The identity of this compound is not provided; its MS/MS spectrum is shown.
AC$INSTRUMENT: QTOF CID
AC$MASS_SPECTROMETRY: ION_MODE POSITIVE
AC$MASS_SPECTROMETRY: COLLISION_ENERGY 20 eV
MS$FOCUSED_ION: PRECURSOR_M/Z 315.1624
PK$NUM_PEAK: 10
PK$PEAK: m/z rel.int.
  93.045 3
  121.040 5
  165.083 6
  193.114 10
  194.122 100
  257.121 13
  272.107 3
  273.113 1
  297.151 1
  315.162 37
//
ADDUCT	[M+H]+
FORMULA	C17H19FN4O
SMILES	CCCN1CCN(C(=O)c2cnc(C)cn2)c2cc(F)ccc21
